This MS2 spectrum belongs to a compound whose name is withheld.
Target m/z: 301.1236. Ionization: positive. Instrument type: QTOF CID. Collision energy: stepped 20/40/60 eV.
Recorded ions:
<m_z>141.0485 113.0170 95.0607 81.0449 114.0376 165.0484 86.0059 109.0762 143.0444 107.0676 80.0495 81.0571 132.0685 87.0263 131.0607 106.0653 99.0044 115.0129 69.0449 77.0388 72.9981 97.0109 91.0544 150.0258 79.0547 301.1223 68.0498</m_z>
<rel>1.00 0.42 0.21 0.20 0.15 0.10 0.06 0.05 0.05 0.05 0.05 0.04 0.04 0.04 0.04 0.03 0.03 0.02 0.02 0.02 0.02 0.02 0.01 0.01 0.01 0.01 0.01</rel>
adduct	[M+H]+
formula	C14H16N6S
smiles	Cc1ccc(-n2nnnc2SCCCc2cn[nH]c2)cc1
name	1-(4-methylphenyl)-5-{[3-(1H-pyrazol-4-yl)propyl]sulfanyl}-1H-1,2,3,4-tetrazole
